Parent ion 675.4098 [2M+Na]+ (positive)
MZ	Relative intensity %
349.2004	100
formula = C19H26N4O
fragments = 349.2004 C19H26N4NaO+
smiles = Cc1cc(NC(=O)N2CCCc3ccccc3CC2)nn1C(C)C
instrument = Bruker timsTOF Pro 2
collision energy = 40 eV
ccs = 256.9
